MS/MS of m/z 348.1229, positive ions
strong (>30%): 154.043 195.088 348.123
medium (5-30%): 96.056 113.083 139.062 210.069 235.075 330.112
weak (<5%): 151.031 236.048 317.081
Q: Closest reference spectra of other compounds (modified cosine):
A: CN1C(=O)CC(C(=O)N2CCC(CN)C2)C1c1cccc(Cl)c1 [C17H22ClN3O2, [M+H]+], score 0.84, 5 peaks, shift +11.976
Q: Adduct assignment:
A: [M+H]+
Q: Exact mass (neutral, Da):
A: 347.1149
Q: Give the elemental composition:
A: C16H18ClN5O2
Q: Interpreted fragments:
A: 195.088 C8H11N4O2+; 154.043 C8H9ClN+; 96.056 C4H6N3+
Q: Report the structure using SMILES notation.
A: CN1C(=O)CC(C(=O)NCc2ncn(C)n2)C1c1cccc(Cl)c1
Q: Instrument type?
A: Bruker timsTOF Pro 2
Q: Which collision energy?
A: 20 eV
Q: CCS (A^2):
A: 182.7
